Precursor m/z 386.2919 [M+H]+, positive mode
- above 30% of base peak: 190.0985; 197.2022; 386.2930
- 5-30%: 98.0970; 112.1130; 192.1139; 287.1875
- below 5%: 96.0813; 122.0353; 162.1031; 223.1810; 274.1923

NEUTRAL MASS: 385.2842
FORMULA: C22H35N5O
PRECURSOR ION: C22H36N5O+
FRAGMENTS: 287.1875 C16H23N4O+, 197.2022 C12H25N2+, 192.1139 C10H14N3O+, 190.0985 C10H12N3O+, 112.1130 C7H14N+
RDBE: 8
GROUPS: amide, tertiary amine, piperidine, pyrimidine
SMILES: C1CCCCN(CC2CCCN(C(=O)c3cnc(C4CCCC4)nc3N)C2)C1
INSTRUMENT: Bruker timsTOF Pro 2
COLLISION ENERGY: 40 eV
CCS: 203.3
